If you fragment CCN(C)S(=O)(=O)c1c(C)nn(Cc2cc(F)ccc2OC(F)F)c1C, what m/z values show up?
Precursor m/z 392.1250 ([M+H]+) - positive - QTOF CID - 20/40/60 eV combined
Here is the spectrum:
+++ (30-100%): [127.0360 175.0372 392.1264]
++ (5-30%): [101.0202 109.0454 125.0403 372.1194]
+ (0-5%): [77.0388 107.0297 122.0277 189.0133 248.0872]
CCS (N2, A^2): 182.7
